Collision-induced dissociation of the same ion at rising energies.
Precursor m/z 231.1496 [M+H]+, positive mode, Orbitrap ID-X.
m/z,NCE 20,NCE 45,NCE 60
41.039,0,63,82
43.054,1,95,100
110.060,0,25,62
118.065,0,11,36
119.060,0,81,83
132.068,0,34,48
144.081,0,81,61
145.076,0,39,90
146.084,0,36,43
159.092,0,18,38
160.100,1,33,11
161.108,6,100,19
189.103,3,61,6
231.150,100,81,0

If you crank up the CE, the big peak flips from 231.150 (C14H19N2O+) to 43.054 (C3H7+).
Question: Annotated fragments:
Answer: 189.103 C11H13N2O+; 161.108 C10H13N2+; 160.100 C10H12N2+; 159.092 C10H11N2+; 146.084 C9H10N2+; 145.076 C9H9N2+; 144.081 C10H10N+; 119.060 C7H7N2+
Question: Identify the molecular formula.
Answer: C14H18N2O
Question: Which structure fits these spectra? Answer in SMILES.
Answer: CC(C)C(=O)c1c(C(C)C)nn2ccccc12
Question: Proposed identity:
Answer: ibudilast
